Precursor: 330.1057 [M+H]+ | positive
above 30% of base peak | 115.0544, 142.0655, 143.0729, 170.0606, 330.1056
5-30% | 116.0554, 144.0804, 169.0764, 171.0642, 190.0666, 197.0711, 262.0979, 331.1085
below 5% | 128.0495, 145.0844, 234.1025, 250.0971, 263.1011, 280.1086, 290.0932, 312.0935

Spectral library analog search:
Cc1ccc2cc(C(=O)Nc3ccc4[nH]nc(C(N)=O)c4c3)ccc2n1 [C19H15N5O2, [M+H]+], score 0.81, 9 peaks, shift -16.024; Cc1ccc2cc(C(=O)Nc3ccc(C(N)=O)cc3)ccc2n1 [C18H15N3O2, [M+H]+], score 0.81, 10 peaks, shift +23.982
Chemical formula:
C17H13F2N3O2
Which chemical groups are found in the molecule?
amide, benzene ring, pyridine
Identify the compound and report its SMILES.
Cc1ccc2cc(C(=O)Nc3ncccc3OC(F)F)ccc2n1
MS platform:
Bruker timsTOF Pro 2
Which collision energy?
20/40/60 eV combined
Collision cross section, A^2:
175.5
